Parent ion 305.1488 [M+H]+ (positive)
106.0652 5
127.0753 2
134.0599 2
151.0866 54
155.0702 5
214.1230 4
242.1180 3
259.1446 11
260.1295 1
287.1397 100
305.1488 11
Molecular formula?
C16H20N2O4
What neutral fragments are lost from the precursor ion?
H2O (water) to 287.1397, CH2O2 (formic acid (or H2O + CO)) to 259.1446
Substructures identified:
carboxylic acid; amide; benzene ring
Putative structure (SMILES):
NC(=O)Cc1ccc(NC(=O)C2CCCC(C(=O)O)C2)cc1
Instrument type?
Orbitrap ID-X
Collision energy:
NCE 15%
